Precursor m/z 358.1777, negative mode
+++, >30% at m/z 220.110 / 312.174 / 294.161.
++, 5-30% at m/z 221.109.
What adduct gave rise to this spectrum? [M+HCOO]-. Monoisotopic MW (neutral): 313.1790. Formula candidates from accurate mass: C9H25FN7O2P (+1.1 ppm), C13H26F3N3S (-1.5 ppm), C18H23N3O2 (+1.5 ppm), C13H23F4N3O (+5.7 ppm), C12H25F2N3O4 (-5.8 ppm); 25 CHNOPSFCl formulas within 10 ppm. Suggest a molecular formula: C18H23N3O2. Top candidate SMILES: CC(NC(=O)C1CCn2ccnc2C1)C(O)Cc1ccccc1. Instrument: Bruker timsTOF Pro 2. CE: 20 eV. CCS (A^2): 191.3.
